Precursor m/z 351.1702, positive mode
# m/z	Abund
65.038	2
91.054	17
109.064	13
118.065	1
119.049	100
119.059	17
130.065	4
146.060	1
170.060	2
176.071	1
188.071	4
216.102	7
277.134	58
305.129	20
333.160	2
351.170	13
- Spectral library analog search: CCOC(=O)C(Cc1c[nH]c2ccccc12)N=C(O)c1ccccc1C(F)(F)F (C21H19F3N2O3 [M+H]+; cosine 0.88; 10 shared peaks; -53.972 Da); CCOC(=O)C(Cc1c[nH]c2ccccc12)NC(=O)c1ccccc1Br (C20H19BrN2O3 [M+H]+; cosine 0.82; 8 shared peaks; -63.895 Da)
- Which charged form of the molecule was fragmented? [M+H]+
- Which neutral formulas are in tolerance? C21H22N2O3 (-0.3 ppm), C12H24FN6O3P (-0.7 ppm), C18H23FN2O4 (-3.6 ppm), C14H19FN8O2 (+4.1 ppm); 28 CHNOPSFCl formulas within 5 ppm
- Elemental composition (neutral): C21H22N2O3
- Major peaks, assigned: 305.129 C19H17N2O2+; 277.134 C18H17N2O+; 119.049 C8H7O+
- Compound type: Benzenoids > Benzene and substituted derivatives > Benzoic acids and derivatives
- Write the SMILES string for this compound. CCOC(=O)C(Cc1c[nH]c2ccccc12)NC(=O)c1ccc(C)cc1
- Title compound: ethyl 3-indol-3-yl-2-[(4-methylphenyl)carbonylamino]propanoate
- Instrument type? Orbitrap ID-X
- Energy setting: NCE 15/20/60 merged
